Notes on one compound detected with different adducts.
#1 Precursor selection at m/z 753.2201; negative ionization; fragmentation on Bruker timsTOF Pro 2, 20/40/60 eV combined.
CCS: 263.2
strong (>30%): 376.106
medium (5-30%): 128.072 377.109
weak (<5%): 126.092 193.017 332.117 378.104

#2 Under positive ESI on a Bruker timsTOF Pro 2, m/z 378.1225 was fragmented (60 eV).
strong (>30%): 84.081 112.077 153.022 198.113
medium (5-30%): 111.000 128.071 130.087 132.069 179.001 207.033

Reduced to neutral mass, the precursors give 377.1137 from 753.2201 as [2M-H]-; 377.1152 from 378.1225 as [M+H]+.
Formula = C18H20ClN3O4
Fragments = from the [2M-H]- precursor, 376.106 C18H19ClN3O4-; 128.072 C6H10NO2-
Smiles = O=C(O)C1CCCN(C(=O)CCCc2nc(-c3ccc(Cl)cc3)no2)C1
